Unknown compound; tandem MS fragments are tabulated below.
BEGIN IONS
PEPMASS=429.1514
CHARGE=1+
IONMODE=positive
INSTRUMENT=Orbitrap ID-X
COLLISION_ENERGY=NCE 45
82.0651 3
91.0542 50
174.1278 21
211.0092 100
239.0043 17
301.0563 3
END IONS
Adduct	[M+H]+
Neutral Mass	428.1438
Diagnostic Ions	91.0542 = benzyl/tropylium
Formula	C22H25ClN4OS
Groups	amide, tertiary amine, aniline nitrogen, benzene ring, piperidine, thiazole, aryl chloride
Smiles	CN(CC(=O)NC1CCN(Cc2ccccc2)CC1)c1nc2c(Cl)cccc2s1
